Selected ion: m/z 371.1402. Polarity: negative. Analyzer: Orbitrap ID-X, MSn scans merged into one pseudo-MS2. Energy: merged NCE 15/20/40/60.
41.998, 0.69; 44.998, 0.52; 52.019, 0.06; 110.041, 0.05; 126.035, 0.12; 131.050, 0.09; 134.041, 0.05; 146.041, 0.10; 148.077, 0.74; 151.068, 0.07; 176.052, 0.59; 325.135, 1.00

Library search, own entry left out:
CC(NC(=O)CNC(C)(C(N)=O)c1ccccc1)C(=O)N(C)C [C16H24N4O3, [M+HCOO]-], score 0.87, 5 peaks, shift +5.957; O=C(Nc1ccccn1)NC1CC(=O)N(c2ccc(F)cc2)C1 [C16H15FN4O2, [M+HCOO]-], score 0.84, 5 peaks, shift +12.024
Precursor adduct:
[M+HCOO]-
Formulas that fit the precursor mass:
C16H23ClF4 (-1.4 ppm), C14H22N4O3S (+2.3 ppm), C19H19FN2O2 (-3.2 ppm), C10H21F2N6O2P (-3.6 ppm), C9H23ClN8OS (+4.9 ppm); 23 CHNOPSFCl formulas within 5 ppm
Which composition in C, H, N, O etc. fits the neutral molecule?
C19H19FN2O2
Main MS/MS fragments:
325.135 C19H18FN2O2-, 176.052 C10H7FNO-, 148.077 C9H10NO-, 126.035 C9H4N-, 41.998 CNO-
Write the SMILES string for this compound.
O=C(CCc1ccccc1)NC1CC(=O)N(c2ccc(F)cc2)C1
